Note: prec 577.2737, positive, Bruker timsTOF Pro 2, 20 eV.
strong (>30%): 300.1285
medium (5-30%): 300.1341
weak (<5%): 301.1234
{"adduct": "[2M+Na]+", "formula": "C14H19N3O3"}
